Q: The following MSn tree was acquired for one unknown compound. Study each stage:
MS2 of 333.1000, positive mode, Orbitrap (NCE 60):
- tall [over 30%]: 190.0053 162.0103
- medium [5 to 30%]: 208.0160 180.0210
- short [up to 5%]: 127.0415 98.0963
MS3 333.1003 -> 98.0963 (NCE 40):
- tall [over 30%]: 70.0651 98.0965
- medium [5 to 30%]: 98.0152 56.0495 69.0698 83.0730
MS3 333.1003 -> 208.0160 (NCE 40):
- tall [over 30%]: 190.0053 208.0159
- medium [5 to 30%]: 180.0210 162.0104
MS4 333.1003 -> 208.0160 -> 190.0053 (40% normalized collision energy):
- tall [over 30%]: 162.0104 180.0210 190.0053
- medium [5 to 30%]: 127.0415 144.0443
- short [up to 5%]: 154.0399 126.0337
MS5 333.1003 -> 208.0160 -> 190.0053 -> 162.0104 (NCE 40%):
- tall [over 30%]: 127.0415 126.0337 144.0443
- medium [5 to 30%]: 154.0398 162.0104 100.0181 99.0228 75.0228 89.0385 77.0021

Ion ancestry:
C17H18ClN2O3+ -(C11H6ClNO3)-> C6H12N+
1. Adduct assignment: [M+H]+
2. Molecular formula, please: C17H17ClN2O3
3. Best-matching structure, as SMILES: CC1(C(=O)O)CCCN(C(=O)c2ccc(Cl)c3cccnc23)C1
